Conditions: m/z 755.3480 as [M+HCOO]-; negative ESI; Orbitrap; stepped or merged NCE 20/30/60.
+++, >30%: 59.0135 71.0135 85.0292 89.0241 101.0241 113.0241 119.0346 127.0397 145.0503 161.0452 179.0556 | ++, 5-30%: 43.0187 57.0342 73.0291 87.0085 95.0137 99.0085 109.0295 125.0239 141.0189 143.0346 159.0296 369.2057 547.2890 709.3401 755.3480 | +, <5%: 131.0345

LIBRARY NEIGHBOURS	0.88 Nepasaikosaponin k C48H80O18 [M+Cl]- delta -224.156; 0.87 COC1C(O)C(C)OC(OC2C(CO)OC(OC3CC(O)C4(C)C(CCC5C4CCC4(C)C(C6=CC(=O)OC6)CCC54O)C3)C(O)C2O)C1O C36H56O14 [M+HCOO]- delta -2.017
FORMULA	C36H54O14
CLASS	Lipids and lipid-like molecules > Steroids and steroid derivatives > Steroid lactones
GROUPS	lactone; aldehyde; alcohol; methoxy; glycoside; steroid-type tetracycle
SMILES	C1(OC)C(O)C(OC2CCC3(C=O)C(CCC4C3CCC3(C)C(C5=CC(=O)OC5)CCC43O)C2)OC(C)C1OC1OC(CO)C(O)C(O)C1O
NAME	Boivinide A
